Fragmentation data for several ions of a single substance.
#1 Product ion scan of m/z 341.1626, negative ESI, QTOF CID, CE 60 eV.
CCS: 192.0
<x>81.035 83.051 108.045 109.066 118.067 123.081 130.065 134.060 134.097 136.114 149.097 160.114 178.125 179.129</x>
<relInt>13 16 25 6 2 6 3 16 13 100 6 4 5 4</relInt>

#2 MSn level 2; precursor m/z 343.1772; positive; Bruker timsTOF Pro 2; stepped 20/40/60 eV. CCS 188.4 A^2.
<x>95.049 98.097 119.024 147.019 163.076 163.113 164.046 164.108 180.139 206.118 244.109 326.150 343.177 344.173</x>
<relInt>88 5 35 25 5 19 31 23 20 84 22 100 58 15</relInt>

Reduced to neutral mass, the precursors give 342.1699 from 341.1626 as [M-H]-, 342.1699 from 343.1772 as [M+H]+.
Assigned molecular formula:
C18H22N4O3
Major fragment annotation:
from the [M+H]+ precursor, 326.150 C18H20N3O3+; 206.118 C12H16NO2+; 164.046 C7H6N3O2+; 119.024 C6H3N2O+; 95.049 C6H7O+
SMILES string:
Cc1ccc(C2CC(C)CCN2C(=O)Nc2ccc(C(N)=O)nc2)o1
What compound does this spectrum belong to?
5-{[4-methyl-2-(5-methylfuran-2-yl)piperidine-1-carbonyl]amino}pyridine-2-carboxamide
